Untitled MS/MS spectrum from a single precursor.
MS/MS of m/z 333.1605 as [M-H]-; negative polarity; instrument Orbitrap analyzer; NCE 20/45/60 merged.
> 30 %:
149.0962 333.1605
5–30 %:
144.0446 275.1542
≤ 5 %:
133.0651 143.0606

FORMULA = C21H22N2O2
RDBE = 12
GROUPS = amide; benzene ring; pyridine
SMILES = CC(C)(C)c1ccc(OCC(=O)Nc2cccc3ncccc23)cc1
